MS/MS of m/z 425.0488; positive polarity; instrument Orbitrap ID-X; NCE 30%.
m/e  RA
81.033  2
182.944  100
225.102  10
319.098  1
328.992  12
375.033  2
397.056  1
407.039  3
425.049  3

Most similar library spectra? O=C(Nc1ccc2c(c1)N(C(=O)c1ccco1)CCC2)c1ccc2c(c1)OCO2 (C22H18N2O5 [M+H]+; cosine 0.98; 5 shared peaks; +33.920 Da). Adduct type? [M+H]+. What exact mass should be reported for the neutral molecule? 424.0423. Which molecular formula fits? C21H17BrN2O3. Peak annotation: 407.039 C21H16BrN2O2+; 328.992 C15H10BrN2O2+; 225.102 C14H13N2O+; 182.944 C7H4BrO+. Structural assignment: C(=O)(Nc1ccc2c(c1)N(C(=O)c1ccco1)CCC2)c1ccccc1Br.
